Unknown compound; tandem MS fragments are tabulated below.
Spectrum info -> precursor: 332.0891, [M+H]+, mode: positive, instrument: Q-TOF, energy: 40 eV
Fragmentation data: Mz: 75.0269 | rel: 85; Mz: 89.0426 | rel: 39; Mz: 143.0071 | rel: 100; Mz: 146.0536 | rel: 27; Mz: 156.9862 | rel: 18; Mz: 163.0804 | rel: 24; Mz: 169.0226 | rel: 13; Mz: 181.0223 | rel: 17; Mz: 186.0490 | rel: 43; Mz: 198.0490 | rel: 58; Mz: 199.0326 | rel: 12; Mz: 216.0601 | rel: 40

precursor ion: C15H20ClFNO2S+
formula: C15H19ClFNO2S
groups: amide, thioether, benzene ring, aryl fluoride, aryl chloride
smiles: CSC(C)CC(=O)NC1CCOC1c1ccc(Cl)c(F)c1
